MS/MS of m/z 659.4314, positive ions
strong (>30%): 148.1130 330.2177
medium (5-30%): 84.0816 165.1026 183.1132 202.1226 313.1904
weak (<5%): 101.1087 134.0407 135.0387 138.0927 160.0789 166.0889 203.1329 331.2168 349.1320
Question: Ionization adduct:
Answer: [2M+H]+
Question: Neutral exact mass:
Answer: 329.2103
Question: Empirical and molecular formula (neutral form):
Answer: C19H27N3O2
Question: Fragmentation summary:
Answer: 330.2177 C19H28N3O2+; 183.1132 C9H15N2O2+; 148.1130 C10H14N+
Question: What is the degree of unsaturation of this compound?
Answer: 8
Question: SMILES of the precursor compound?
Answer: Cc1cc(C)c(N2CC(C(=O)N3CCCC(N)C3)CC2=O)c(C)c1
Question: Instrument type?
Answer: Bruker timsTOF Pro 2
Question: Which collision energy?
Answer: 60 eV
Question: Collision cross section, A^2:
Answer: 249.1
